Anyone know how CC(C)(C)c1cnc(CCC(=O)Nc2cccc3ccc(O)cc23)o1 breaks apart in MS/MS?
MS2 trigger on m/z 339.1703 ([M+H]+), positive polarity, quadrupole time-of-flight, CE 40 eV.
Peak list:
m_z = [79.055,81.071,96.081,98.097,100.040,134.097,135.081,152.107,162.092,180.102,183.068,196.076]
rel = [32,100,10,36,46,37,13,8,19,37,25,38]
label = ["","","C6H10N+","C6H12N+","","C9H12N+","C9H11O+","C9H14NO+","C10H12NO+","C10H14NO2+","C12H9NO+","C13H10NO+"]
